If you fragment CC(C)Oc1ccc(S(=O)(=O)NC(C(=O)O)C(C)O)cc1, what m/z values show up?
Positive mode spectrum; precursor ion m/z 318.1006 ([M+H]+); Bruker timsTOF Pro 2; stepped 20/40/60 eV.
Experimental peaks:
strong (>30%): 102.055
medium (5-30%): 84.045 93.034
weak (<5%): 74.060 109.029 156.996 199.043
Collision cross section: 179.2
